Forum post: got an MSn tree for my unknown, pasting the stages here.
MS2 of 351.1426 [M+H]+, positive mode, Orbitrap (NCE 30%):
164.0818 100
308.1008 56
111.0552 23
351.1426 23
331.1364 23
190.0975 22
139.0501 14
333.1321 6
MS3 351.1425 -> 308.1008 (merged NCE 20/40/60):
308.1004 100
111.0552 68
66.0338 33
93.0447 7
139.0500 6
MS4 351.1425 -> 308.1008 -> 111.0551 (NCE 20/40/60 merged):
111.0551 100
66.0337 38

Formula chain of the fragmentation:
C17H18F3N4O+ -(C2H5N)-> C15H13F3N3O+ -(C10H6F3N)-> C5H7N2O+
Formula:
C17H17F3N4O
Translate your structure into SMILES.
Cc1cncc(C(=O)N2CCN(c3cccc(C(F)(F)F)c3)CC2)n1
